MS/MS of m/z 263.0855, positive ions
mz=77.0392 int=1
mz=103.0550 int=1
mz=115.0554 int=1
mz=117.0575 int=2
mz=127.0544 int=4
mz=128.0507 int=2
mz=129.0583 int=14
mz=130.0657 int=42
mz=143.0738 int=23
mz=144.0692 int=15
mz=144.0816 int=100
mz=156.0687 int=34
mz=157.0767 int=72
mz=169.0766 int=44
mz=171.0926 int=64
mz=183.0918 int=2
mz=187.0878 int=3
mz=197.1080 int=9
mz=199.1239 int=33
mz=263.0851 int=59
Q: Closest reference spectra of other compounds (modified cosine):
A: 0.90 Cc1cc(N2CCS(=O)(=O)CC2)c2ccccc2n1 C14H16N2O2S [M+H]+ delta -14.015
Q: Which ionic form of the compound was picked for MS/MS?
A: [M+H]+
Q: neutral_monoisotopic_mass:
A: 262.0776
Q: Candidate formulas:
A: C5H16ClFN6OS (+1.3 ppm), C11H8F2N6 (+1.4 ppm), C13H14N2O2S (+2.4 ppm), C8H9F3N6O (-2.9 ppm), C11H19O3PS (-3.9 ppm); 33 CHNOPSFCl formulas within 10 ppm
Q: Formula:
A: C13H14N2O2S
Q: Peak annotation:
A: 171.0926 C11H11N2+; 169.0766 C11H9N2+; 157.0767 C10H9N2+; 156.0687 C10H8N2+; 130.0657 C9H8N+
Q: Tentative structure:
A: O=S1(=O)CCN(c2ccnc3ccccc23)CC1
Q: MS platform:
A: Bruker timsTOF Pro 2
Q: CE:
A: 40 eV
Q: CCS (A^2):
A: 158.4
